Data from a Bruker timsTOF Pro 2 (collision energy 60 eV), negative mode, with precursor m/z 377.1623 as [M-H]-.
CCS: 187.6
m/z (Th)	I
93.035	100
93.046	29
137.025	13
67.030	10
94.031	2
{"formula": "C21H22N4O3", "fragments": "93.046 C5H5N2-, 93.035 C6H5O-, 67.030 C3H3N2-", "groups": "amide; alcohol; benzene ring; pyridine; pyrazole", "smiles": "O=C(NC1CC(Cn2cccn2)CC1O)c1ccccc1Oc1cccnc1"}
